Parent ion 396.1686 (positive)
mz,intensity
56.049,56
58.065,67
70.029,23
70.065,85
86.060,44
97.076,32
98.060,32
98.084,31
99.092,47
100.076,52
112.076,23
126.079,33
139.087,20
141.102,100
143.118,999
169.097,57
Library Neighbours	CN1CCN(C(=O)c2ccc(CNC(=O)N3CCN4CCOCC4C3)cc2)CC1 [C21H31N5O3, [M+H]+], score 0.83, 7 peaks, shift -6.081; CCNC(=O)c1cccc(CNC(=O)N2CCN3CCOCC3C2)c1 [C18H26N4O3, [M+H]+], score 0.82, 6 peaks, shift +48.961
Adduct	[M+H]+
Candidate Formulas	C19H26ClN3O4 (+0.4 ppm), C14H23F2N5O6 (-0.8 ppm), C17H25N5O4S (-3.5 ppm); 51 CHNOPSFCl formulas within 5 ppm
Formula	C19H26ClN3O4
Fragments	143.118 C7H15N2O+; 141.102 C7H13N2O+; 70.065 C4H8N+
Smiles	O=C(Nc1cc(Cl)ccc1OCC1CCCO1)N1CCN2CCOCC2C1
Instrument	Orbitrap ID-X
Collision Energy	NCE 60%
